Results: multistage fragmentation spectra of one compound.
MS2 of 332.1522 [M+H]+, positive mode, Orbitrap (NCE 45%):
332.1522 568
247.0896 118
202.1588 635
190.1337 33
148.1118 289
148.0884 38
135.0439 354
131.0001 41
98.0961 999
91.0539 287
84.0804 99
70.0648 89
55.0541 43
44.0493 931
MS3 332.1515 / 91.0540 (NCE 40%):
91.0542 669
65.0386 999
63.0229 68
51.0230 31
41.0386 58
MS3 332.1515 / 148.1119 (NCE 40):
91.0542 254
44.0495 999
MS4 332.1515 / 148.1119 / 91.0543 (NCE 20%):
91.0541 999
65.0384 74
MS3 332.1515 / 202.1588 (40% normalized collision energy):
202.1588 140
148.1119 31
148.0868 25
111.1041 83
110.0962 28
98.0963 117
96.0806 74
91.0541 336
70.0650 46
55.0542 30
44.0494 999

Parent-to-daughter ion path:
C18H23ClN3O+, minus C11H16ClN3O gives C7H7+
C18H23ClN3O+, minus C8H9ClN2O gives C10H14N+, minus C3H7N gives C7H7+
C18H23ClN3O+, minus C4H3ClN2O gives C14H20N+
1. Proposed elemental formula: C18H22ClN3O
2. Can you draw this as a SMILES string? Clc1cnc(OC2CCN(CCCc3ccccc3)CC2)nc1
